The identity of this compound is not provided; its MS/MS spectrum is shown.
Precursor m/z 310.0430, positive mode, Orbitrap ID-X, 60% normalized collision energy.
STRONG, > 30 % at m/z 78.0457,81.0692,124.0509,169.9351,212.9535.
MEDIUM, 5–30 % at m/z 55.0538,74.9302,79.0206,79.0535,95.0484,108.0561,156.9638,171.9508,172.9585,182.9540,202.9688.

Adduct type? [M+H-H2O]+. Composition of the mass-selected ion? C14H17BrNO2+. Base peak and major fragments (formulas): 212.9535 C8H6BrO2+, 172.9585 C6H6BrO+, 169.9351 C6H3BrO+, 124.0509 C7H8O2+, 108.0561 C7H8O+, 81.0692 C6H9+, 79.0535 C6H7+, 78.0457 C6H6+. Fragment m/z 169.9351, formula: C6H3BrO+. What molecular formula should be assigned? C14H18BrNO3. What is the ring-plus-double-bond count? 6. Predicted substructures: amide, alcohol, methoxy, benzene ring, aryl bromide. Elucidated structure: COc1ccc(Br)c(C(=O)NCC2(O)CCCC2)c1.
